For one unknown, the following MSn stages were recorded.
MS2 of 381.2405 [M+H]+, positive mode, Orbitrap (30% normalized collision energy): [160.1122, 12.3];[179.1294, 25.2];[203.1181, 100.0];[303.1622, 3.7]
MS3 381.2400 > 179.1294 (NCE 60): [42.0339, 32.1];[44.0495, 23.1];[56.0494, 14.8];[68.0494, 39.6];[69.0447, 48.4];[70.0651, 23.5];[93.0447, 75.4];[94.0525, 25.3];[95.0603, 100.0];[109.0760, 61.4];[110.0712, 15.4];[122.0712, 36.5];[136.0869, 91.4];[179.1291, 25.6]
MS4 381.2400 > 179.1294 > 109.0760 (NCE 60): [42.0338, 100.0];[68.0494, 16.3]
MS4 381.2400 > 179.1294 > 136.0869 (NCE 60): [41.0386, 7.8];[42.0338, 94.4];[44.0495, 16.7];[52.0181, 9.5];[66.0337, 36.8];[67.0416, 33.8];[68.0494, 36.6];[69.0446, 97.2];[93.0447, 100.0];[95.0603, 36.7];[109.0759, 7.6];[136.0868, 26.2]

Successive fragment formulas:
C21H29N6O+ -(C12H14N2O)-> C9H15N4+ -(C3H6N2)-> C6H9N2+
C21H29N6O+ -(C12H14N2O)-> C9H15N4+ -(C2H5N)-> C7H10N3+
What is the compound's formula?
C21H28N6O
Q: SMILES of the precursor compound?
Cc1nccc(N2CCN(C(=O)NC3CCCN(c4ccccc4)C3)CC2)n1
